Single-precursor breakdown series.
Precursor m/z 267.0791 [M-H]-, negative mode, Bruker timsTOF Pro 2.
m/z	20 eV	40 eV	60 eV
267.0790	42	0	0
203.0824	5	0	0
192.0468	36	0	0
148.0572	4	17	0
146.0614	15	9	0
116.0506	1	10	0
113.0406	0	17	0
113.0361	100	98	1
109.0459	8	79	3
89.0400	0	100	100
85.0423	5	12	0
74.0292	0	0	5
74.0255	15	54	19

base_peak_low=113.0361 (C4H5N2O2-); base_peak_high=89.0400 (C7H5-)
fragments	192.0468 C10H7FNO2-; 148.0572 C9H7FN-; 146.0614 C9H8NO-; 113.0361 C4H5N2O2-; 109.0459 C7H6F-; 89.0400 C7H5-; 85.0423 C3H5N2O-; 74.0255 C2H4NO2-
formula	C12H13FN2O4
smiles	C(=O)(CNC(=O)c1cc(C)ccc1F)NCC(=O)O
name	2-{2-[(2-fluoro-5-methylphenyl)formamido]acetamido}acetic acid
